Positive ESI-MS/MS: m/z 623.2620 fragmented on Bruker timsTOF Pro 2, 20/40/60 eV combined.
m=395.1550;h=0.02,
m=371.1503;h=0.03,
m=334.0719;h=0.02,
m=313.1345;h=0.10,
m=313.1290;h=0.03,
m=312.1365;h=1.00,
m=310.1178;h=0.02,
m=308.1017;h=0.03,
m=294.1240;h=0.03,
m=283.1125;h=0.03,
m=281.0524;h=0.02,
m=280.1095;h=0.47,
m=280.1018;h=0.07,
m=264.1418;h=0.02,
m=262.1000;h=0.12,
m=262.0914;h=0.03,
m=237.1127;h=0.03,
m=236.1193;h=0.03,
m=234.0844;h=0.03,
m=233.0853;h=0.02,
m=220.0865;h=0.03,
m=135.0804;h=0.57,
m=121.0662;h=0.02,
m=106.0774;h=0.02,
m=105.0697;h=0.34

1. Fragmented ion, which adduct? [2M+H]+
2. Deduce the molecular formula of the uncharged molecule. C17H17N3O3
3. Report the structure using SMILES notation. COCc1cccc(CNc2ccc3[nH]nc(C(=O)O)c3c2)c1
